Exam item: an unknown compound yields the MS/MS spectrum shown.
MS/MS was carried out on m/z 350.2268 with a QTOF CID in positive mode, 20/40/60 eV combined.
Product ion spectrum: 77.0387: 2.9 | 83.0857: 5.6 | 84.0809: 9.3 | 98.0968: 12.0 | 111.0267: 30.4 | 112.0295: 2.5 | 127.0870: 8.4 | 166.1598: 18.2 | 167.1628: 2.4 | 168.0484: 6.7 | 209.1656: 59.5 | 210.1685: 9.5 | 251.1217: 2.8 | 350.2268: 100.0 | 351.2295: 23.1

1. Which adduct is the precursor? [M+H]+
2. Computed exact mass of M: 349.2188
3. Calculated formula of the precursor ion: C19H32N3OS+
4. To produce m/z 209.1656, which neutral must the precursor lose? C7H11NS
5. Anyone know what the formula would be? C19H31N3OS
6. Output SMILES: CN(CCc1cccs1)C(=O)NC1CCN(CC2CCCC2)CC1
